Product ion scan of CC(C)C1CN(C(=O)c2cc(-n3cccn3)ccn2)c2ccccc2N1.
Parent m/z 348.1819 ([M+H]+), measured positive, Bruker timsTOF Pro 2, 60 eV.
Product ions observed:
69.0453[0.04] C3H5N2+;
76.0187[0.13] C5H2N+;
92.0498[0.07] C6H6N+;
106.0654[0.02] C7H8N+;
117.0449[0.04] C7H5N2+;
131.0610[0.03] C8H7N2+;
132.0684[0.38] C8H8N2+;
133.0761[1.00] C8H9N2+;
144.0558[0.31] C8H6N3+;
195.0797[0.02];
262.1088[0.02] C15H12N5+
